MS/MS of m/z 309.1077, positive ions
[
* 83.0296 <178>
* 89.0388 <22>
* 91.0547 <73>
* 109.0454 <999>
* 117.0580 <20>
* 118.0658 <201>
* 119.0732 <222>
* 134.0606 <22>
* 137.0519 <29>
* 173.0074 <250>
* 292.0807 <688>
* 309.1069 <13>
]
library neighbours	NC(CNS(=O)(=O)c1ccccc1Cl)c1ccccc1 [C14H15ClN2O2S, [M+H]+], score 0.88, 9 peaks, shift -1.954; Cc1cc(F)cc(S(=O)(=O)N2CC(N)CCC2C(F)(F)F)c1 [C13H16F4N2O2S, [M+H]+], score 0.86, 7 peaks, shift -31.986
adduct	[M+H]+
neutral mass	308.0995
formula	C15H17FN2O2S
fragments	292.0807 C15H15FNO2S+; 173.0074 C7H6FO2S+; 109.0454 C7H6F+
smiles	Cc1c(F)cccc1S(=O)(=O)NCC(N)c1ccccc1
name	N-(2-amino-2-phenylethyl)-3-fluoro-2-methylbenzene-1-sulfonamide
instrument	Bruker timsTOF Pro 2
collision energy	20/40/60 eV combined
ccs	172.7
